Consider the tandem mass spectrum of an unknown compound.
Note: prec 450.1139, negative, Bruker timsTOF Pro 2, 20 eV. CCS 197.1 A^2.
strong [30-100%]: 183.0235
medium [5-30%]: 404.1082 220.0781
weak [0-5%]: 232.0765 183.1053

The [M+HCOO]- assignment implies a neutral mass of 450.1139 - 44.9982 = 405.1157 Da.
Accurate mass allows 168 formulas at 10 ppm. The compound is C19H20FN3O4S (-0.4 ppm, 11 rings plus double bonds).
Peak-by-peak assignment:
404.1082 C19H19FN3O4S-, loss of formic acid from the adduct (CH2O2)
220.0781 C12H11FNO2-, loss of C8H10N2O4S
183.0235 C7H7N2O2S-, loss of C13H14FNO4
Fragments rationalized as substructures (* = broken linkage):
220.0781 *C(=O)CC(*)C(=O)NCCc1ccc(F)cc1
183.0235 *CN(*)c1cccc(S(N)(=O)=O)c1
This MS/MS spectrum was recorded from NS(=O)(=O)c1cccc(N2CC(C(=O)NCCc3ccc(F)cc3)CC2=O)c1, which has the formula C19H20FN3O4S.
